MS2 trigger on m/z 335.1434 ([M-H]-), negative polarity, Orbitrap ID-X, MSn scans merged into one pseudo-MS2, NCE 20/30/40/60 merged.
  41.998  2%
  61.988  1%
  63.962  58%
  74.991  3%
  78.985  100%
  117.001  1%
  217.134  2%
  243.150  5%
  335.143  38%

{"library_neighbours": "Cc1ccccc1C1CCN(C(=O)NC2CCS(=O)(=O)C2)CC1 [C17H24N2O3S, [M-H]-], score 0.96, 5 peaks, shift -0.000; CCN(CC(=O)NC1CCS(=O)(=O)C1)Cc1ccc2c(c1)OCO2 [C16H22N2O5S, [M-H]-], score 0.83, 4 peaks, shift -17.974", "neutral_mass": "336.1508", "formula": "C17H24N2O3S", "rdbe": "7", "smiles": "O=C(NC1CCS(=O)(=O)C1)N1CCC(Cc2ccccc2)CC1"}
